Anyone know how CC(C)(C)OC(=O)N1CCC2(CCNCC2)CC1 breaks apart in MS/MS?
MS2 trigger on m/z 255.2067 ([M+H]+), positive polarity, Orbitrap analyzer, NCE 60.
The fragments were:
112.112 (0.020) (C7H14N+)
126.127 (0.032) (C8H16N+)
138.127 (1.000) (C9H16N+)
155.154 (0.359) (C9H19N2+)
199.144 (0.167) (C10H19N2O2+)
